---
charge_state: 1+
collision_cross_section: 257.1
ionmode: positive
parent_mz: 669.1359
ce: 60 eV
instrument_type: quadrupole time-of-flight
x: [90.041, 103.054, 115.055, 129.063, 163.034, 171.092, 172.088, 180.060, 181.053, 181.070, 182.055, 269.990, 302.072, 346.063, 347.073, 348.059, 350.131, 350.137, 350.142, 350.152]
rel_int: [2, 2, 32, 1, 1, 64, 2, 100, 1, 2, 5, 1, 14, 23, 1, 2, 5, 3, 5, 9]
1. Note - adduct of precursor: [2M+Na]+
2. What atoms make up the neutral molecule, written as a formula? C17H13N3O2S
3. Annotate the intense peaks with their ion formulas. 302.072 C16H13N3NaS+, 180.060 C8H10N3S+, 115.055 C9H7+
4. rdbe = 13
5. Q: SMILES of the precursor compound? Cn1cc(-c2nc(C(=O)OCC#Cc3ccccc3)cs2)cn1
6. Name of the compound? 3-phenylprop-2-yn-1-yl 2-(1-methyl-1H-pyrazol-4-yl)-1,3-thiazole-4-carboxylate
